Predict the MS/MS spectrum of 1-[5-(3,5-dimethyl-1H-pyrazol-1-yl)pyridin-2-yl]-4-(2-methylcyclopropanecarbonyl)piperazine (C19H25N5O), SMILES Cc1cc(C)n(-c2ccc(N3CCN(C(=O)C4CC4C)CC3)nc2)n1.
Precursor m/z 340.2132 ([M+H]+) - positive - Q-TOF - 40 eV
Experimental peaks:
83.0494:21[C5H7O+] 147.0924:18[C9H11N2+] 172.0891:9 174.1035:10[C10H12N3+] 175.1018:3 189.1140:8[C10H13N4+] 201.1139:4[C11H13N4+] 213.1141:3[C12H13N4+] 215.1297:100[C12H15N4+] 241.1457:8[C14H17N4+] 256.1566:3[C14H18N5+] 258.1721:78[C14H20N5+]
